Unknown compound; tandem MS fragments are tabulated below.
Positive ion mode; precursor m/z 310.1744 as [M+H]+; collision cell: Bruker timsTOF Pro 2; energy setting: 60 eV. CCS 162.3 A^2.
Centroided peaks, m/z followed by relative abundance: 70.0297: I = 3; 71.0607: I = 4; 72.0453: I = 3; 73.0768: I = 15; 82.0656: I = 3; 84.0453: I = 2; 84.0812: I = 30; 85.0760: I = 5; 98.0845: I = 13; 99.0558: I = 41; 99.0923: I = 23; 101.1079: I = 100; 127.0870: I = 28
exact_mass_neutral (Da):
309.1664
Q: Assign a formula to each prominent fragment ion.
127.0870 C6H11N2O+; 101.1079 C5H13N2+; 99.0923 C5H11N2+; 99.0558 C4H7N2O+; 98.0845 C5H10N2+; 85.0760 C4H9N2+; 84.0812 C5H10N+; 73.0768 C3H9N2+
Which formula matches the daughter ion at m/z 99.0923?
C5H11N2+
For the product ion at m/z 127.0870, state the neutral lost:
C7H12F3NO
Anyone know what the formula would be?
C13H22F3N3O2
Candidate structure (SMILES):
CC(C)C(=O)N1CCCN(C(=O)NC(C)C(F)(F)F)CC1
